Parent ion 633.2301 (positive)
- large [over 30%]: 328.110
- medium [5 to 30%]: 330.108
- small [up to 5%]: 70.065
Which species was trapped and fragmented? [2M+Na]+
Molecular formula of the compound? C15H19N3O2S
Annotated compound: 1-[2-(5-ethyl-1,2,4-oxadiazol-3-yl)pyrrolidin-1-yl]-3-(thiophen-2-yl)propan-1-one
What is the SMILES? n1oc(CC)nc1C1CCCN1C(=O)CCc1cccs1
MS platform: Bruker timsTOF Pro 2
Collision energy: stepped 20/40/60 eV
Collision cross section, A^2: 241.2
